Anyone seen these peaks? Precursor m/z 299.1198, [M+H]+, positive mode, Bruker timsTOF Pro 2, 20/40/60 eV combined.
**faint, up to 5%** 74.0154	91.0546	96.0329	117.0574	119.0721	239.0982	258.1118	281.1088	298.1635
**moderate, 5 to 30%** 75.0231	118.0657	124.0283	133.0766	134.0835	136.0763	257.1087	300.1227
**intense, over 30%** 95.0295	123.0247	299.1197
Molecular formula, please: C17H15FN2O2
Compound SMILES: CC(=O)N1CCc2cc(NC(=O)c3ccccc3F)ccc21
